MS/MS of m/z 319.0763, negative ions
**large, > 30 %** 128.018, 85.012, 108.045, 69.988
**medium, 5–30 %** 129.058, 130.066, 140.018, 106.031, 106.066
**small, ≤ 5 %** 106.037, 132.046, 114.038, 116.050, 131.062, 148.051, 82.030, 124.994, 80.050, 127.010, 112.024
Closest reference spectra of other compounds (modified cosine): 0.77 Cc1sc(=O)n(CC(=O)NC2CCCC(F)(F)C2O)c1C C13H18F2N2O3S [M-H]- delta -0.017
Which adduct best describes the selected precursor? [M-H]-
Neutral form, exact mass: 320.0831
Which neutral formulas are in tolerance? C15H16N2O4S (+1.6 ppm), C17H18Cl2N2 (-3.5 ppm), C11H9F5N6 (+8.4 ppm); 78 CHNOPSFCl formulas within 10 ppm
Empirical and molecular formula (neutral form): C15H16N2O4S
How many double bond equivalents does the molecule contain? 9
Annotated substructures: carboxylic acid, amide, benzene ring, thiazole
What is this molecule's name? 2-{2-[2-(4,5-dimethyl-2-oxo-2,3-dihydro-1,3-thiazol-3-yl)acetamido]phenyl}acetic acid
Structure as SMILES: OC(=O)Cc1ccccc1NC(=O)Cn1c(C)c(C)sc1=O
Instrument: Bruker timsTOF Pro 2
Which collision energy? 60 eV
Collision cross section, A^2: 243.8
